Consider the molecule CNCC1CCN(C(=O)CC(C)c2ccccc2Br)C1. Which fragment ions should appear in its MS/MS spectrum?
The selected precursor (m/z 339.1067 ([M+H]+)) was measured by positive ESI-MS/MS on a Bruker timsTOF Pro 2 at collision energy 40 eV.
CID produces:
84.082 (389, C5H10N+), 103.055 (21, C8H7+), 104.063 (184, C8H8+), 115.124 (422, C6H15N2+), 168.965 (207, C7H6Br+), 182.981 (999, C8H8Br+)
Ion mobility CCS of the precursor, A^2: 162.9
